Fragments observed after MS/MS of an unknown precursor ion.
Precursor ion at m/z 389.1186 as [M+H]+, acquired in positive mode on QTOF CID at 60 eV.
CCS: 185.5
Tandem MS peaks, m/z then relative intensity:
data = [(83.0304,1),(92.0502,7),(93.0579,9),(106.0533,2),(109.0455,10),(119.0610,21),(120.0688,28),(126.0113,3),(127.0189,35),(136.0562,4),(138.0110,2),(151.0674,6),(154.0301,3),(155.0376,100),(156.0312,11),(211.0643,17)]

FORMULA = C19H18ClFN4O2
NAME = N-[4-chloro-3-({[3-(3-fluoro-4-methylphenyl)-1,2,4-oxadiazol-5-yl]methyl}amino)phenyl]propanamide
SMILES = CCC(=O)Nc1ccc(Cl)c(NCc2nc(-c3ccc(C)c(F)c3)no2)c1
